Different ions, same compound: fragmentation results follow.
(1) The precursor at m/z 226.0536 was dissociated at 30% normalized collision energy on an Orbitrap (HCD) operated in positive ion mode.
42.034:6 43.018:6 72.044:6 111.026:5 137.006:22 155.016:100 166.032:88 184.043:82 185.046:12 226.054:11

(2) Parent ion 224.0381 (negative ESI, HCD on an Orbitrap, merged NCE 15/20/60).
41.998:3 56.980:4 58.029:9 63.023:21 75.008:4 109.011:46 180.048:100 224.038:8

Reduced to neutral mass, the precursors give 225.0463 from 226.0536 as [M+H]+; 225.0454 from 224.0381 as [M-H]-.
FORMULA: C10H11NO3S
FRAGMENTS: from the [M+H]+ precursor, 184.043 C8H10NO2S+; 166.032 C8H8NOS+; 155.016 C7H7O2S+; 137.006 C7H5OS+; 72.044 C3H6NO+
SMILES: s1c(C(=O)O)cc2c1CCN(C(C)=O)C2
